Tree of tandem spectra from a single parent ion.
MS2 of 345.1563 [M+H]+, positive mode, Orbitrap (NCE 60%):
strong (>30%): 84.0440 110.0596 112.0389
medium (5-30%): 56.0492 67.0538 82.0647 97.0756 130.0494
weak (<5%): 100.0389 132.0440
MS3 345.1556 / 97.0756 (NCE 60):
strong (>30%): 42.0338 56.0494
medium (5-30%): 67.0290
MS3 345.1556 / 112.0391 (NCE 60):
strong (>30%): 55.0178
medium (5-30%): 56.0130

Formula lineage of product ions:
C17H21N4O4+, minus C12H12N2O4 gives C5H9N2+
C17H21N4O4+, minus C12H15N3O2 gives C5H6NO2+
1. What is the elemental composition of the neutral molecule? C17H20N4O4
2. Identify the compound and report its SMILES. Cc1cc(C)n(C(CNC(=O)CN2C(=O)CCC2=O)c2ccco2)n1
